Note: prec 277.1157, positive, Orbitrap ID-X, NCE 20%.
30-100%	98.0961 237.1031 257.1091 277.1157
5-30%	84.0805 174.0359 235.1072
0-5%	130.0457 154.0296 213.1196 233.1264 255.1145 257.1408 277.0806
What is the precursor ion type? [M+H]+
What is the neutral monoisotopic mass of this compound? 276.1086
Precursor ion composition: C12H16F3N2O2+
Formula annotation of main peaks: 257.1091 C12H15F2N2O2+; 237.1031 C12H14FN2O2+; 98.0961 C6H12N+
Deduce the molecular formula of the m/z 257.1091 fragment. C12H15F2N2O2+
Annotated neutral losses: FH (hydrogen fluoride) to 257.1091
Do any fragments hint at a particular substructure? 84.0805 = tetrahydropyridinium (piperidine type)
Elemental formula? C12H15F3N2O2
From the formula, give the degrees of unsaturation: 5
Anyone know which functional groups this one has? carboxylic acid, secondary amine, piperidine, trifluoromethyl
What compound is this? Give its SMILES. O=C(O)c1cn(CC2CCCCN2)cc1C(F)(F)F
